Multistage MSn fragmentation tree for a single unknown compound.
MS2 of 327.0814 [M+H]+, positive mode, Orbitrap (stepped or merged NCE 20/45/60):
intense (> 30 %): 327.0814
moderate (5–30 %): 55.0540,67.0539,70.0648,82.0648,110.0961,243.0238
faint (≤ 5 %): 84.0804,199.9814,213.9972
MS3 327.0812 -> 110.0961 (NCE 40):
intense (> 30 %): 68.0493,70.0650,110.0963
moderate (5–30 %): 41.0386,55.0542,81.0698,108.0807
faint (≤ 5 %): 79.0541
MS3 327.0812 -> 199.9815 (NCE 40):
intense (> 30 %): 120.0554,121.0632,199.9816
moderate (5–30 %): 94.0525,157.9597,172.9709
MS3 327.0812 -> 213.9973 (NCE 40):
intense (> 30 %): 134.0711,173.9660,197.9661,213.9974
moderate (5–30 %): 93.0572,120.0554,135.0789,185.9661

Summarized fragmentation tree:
C13H20BrN4O+ -(C6H8BrN3O)-> C7H12N+
C13H20BrN4O+ -(C7H13NO)-> C6H7BrN3+
C13H20BrN4O+ -(C6H11NO)-> C7H9BrN3+
{"formula": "C13H19BrN4O", "smiles": "Brc1cnc(NC2CCN(C3CCOCC3)C2)nc1"}
